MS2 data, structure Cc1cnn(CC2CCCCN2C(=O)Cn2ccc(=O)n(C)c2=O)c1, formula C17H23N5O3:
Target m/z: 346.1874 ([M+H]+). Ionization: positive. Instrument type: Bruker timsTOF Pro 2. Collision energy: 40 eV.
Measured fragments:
- 82.029 = 19
- 98.097 = 12
- 126.092 = 8
- 139.051 = 30
- 167.046 = 6
- 179.119 = 4
- 207.113 = 100
- 264.135 = 93
Collision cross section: 179.8
